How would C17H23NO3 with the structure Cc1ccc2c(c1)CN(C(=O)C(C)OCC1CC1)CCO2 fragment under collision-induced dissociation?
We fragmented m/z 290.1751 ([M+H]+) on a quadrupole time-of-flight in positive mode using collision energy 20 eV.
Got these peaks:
>30%: m/z 116.0714 [C5H10NO2+]	170.1183 [C9H16NO2+]	236.1287 [C13H18NO3+]
5-30%: m/z 164.1077 [C10H14NO+]	190.1235 [C12H16NO+]	218.1547 [C14H20NO+]	290.1761 [C17H24NO3+]
CCS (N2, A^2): 166.9
